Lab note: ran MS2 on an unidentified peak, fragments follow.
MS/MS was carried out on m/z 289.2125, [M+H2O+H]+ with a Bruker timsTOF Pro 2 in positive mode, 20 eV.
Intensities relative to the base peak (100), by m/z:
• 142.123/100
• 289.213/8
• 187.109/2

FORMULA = C14H26N2O3
SMILES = CC1CC(N(C)CC2CCN(CCO)CC2)C(=O)O1
